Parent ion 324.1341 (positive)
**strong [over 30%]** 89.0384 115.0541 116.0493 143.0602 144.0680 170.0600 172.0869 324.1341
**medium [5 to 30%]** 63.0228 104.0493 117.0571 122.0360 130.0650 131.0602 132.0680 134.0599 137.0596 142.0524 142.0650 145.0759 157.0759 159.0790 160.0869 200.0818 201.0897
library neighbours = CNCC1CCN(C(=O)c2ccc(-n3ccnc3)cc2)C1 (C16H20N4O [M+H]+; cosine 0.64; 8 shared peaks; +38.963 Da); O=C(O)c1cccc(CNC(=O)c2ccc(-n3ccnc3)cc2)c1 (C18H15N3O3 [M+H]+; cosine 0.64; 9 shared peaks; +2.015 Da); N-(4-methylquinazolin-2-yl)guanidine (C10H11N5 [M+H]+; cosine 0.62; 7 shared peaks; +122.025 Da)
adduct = [M+H]+
neutral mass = 323.1270
candidate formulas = C10H18F5N3O3 (0.0 ppm), C18H17N3O3 (-0.5 ppm), C18H20ClF2N (+4.9 ppm); 22 CHNOPSFCl formulas within 5 ppm
formula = C18H17N3O3
fragments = 172.0869 C10H10N3+, 144.0680 C9H8N2+, 143.0602 C9H7N2+, 116.0493 C8H6N+, 89.0384 C7H5+
smiles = c1(OC)ccccc1OCC(=O)NN=Cc1c[nH]c2ccccc12
instrument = Orbitrap ID-X, MSn scans merged into one pseudo-MS2
collision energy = stepped or merged NCE 20/30/40/60
